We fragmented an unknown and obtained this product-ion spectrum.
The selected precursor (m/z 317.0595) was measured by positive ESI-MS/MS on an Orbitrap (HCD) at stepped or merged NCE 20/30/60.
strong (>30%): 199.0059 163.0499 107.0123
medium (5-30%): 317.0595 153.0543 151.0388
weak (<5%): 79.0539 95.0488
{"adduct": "[M+H]+", "neutral_mass": "316.0518", "fragments": "199.0059 C8H7O4S+; 107.0123 C6H3O2+", "formula": "C15H12N2O4S", "rdbe": "11", "name": "1-(2,3-dihydro-1,4-benzodioxin-6-ylsulfonyl)-1H-benzimidazole", "smiles": "O=S(=O)(c1ccc2c(c1)OCCO2)n1cnc2ccccc21"}
